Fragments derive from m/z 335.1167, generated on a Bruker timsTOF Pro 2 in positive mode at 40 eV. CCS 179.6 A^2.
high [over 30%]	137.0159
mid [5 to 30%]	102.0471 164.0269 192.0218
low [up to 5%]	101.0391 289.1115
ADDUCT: [M+H]+
FORMULA: C17H19ClN2O3
SMILES: CC1CCCC(C(=O)O)N1Cc1coc(-c2cccc(Cl)c2)n1
